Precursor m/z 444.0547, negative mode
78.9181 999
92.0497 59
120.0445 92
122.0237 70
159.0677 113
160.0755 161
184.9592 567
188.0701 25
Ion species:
[M-H]-
Proposed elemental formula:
C20H20BrN3O4
Which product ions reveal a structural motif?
78.9181 = bromide
What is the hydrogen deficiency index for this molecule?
12
2D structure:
Cc1cc(Br)ccc1OCC(=O)NNC(=O)c1ccc(NC(=O)C2CC2)cc1
Instrument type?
Orbitrap ID-X
Which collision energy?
NCE 60
